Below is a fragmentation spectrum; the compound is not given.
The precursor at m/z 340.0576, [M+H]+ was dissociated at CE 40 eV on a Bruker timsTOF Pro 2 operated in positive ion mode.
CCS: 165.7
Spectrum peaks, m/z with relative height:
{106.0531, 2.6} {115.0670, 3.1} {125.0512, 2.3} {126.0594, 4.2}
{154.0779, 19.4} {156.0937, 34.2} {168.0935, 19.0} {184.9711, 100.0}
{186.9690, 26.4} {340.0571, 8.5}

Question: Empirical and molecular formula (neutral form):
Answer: C13H15BrFN5
Question: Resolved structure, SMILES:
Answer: CN(CCc1ncc(Br)cn1)c1nc(C)nc(C)c1F
Question: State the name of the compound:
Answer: N-[2-(5-bromopyrimidin-2-yl)ethyl]-5-fluoro-N,2,6-trimethylpyrimidin-4-amine
